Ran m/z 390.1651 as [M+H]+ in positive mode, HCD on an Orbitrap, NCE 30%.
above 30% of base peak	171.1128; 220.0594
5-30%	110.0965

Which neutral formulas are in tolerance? C15H27F4N3S2 (-1.1 ppm), C20H24FN3O2S (+1.3 ppm), C11H25ClFN7O5 (-3.0 ppm); 49 CHNOPSFCl formulas within 5 ppm. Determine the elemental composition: C20H24FN3O2S. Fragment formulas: 220.0594 C12H11FNS+, 171.1128 C8H15N2O2+, 110.0965 C7H12N+. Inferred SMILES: CC(C)(NC(=O)OC1CN2CCC1CC2)c1csc(-c2ccc(F)cc2)n1. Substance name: Ibiglustat.
